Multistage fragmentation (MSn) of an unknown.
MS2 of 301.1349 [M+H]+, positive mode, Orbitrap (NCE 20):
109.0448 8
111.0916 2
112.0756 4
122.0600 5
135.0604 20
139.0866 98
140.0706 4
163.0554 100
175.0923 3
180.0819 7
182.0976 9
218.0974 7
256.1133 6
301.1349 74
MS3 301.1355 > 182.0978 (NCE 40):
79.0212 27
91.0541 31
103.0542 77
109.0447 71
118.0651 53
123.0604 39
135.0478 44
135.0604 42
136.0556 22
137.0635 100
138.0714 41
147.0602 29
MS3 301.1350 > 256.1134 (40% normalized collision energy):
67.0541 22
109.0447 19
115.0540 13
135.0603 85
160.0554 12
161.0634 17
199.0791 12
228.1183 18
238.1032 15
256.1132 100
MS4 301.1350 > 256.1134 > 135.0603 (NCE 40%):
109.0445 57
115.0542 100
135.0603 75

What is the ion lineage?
C17H18FN2O2+ -(CH3NO)-> C16H15FNO+ -(C7H7NO)-> C9H8F+
Formula: C17H17FN2O2
Structure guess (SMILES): O=C(Nc1noc2c1CCCC2)C1CC1c1ccc(F)cc1
